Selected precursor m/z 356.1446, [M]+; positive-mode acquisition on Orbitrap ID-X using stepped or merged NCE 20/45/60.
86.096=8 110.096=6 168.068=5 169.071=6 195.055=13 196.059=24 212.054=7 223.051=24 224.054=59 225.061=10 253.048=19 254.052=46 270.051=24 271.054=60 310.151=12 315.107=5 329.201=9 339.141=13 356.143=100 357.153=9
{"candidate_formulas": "C19H18F2N4O (+0.8 ppm), C21H22ClFN2 (-1.1 ppm), C16H19F3N4O2 (-2.4 ppm); 36 CHNOPSFCl formulas within 5 ppm", "formula": "C16H19F3N4O2", "fragments": "339.141 C16H18F3N4O+; 315.107 C13H14F3N4O2+; 224.054 C11H7F3N2+", "rdbe": "8", "smiles": "CC1CCN1c1nc(N2CC3C(CC(=O)O)C3C2)cc(C(F)(F)F)n1", "name": "Ketohexokinase inhibitor 1"}
